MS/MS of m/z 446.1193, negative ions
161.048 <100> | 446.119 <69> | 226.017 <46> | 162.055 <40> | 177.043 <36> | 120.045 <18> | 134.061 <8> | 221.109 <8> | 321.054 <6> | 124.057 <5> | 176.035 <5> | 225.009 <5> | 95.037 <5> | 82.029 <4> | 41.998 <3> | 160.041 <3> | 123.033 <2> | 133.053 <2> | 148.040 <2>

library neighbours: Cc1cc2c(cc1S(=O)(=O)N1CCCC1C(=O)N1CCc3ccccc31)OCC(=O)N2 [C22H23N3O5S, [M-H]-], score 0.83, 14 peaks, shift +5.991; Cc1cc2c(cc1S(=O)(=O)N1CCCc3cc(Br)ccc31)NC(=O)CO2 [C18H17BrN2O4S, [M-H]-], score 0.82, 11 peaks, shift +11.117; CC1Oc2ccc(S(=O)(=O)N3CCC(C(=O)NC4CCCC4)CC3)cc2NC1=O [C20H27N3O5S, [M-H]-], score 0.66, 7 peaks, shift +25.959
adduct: [M-H]-
candidate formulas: C21H22FN3O5S (+0.3 ppm), C24H21N3O4S (+2.9 ppm), C27H18ClN5 (+3.4 ppm); 128 CHNOPSFCl formulas within 5 ppm
formula: C21H22FN3O5S
diagnostic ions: 41.998 = cyanate
groups: amide, lactam, sulfonamide, benzene ring, pyrrolidine, aryl fluoride
smiles: Cc1ccc(NC(=O)C2CCCN2S(=O)(=O)c2cc3c(cc2C)NC(=O)CO3)cc1F
instrument: Orbitrap ID-X
collision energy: merged NCE 20/45/60
